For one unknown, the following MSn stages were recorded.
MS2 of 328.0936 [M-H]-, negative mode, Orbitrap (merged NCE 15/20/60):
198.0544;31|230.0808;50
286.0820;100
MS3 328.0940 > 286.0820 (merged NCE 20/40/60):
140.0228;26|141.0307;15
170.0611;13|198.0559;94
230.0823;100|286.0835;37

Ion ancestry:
C16H14N3O5- -(C2H2O)-> C14H12N3O4-
{"formula": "C16H15N3O5", "smiles": "COC(=O)C1=NN(C(C)=O)C2C(=O)N(c3cccc(C)c3)C(=O)C12"}
